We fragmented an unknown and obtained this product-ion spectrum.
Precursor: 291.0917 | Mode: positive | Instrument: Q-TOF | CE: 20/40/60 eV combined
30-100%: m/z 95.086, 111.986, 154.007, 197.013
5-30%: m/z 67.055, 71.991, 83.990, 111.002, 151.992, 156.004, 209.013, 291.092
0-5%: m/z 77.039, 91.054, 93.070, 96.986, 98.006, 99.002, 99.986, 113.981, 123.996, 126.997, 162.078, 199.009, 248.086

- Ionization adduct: [M+H]+
- Determine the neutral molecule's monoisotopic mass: 290.0837
- Write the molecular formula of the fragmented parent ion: C13H15N4O2S+
- Note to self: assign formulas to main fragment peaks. 209.013 C7H5N4O2S+; 197.013 C6H5N4O2S+; 154.007 C5H4N3OS+; 151.992 C5H2N3OS+; 95.086 C7H11+; 93.070 C7H9+; 83.990 C3H2NS+; 67.055 C5H7+
- m/z 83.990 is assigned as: C3H2NS+
- Product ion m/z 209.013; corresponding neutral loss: C6H10
- what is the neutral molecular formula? C13H14N4O2S
- Anyone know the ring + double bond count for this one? 9
- List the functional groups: amide; thiazole
- Annotated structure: O=C(NCC12CCCC1C2)c1nnc(-c2cscn2)o1
